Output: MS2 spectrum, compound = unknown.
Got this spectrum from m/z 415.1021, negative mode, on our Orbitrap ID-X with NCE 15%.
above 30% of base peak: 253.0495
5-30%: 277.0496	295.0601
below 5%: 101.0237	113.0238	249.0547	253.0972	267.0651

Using [M-H]-, the arithmetic 415.1021 + 1.0073 gives 416.1094 Da for M.
At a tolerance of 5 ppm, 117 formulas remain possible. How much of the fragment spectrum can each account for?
C12H25ClF4N4OS2 -0.2 ppm, 100%
C14H17FN6O8 +0.4 ppm, 100%
C21H20O9 -3.3 ppm, 99%
Rather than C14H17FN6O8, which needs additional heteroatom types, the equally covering C21H20O9 is selected (-3.3 ppm, RDBE 12).
Candidate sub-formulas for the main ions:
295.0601 C17H11O5-, loss of C4H8O4
277.0496 C17H9O4-, loss of C4H10O5
267.0651 C16H11O4-, loss of C5H8O5
253.0495 C15H9O4-, loss of an anhydrohexose (C6H10O5)
Which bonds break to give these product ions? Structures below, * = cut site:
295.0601 *C(O)C(*)Oc1cccc2c1C(=O)c1c(O)cc(C)cc1C2=O
267.0651 *C(*)Oc1cccc2c1C(=O)c1c(O)cc(C)cc1C2=O
253.0495 *Oc1cccc2c1C(=O)c1c(O)cc(C)cc1C2=O
Here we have Chrysophanol-8-O-beta-D-glucopyranoside, C21H20O9, whose SMILES is Cc1cc(O)c2c(c1)C(=O)c1cccc(OC3OC(CO)C(O)C(O)C3O)c1C2=O.
Where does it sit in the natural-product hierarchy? Polyketides > Polycyclic aromatic polyketides > Anthraquinones and anthrones
Taxonomic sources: Rumex nepalensis, Rheum webbianum, among others
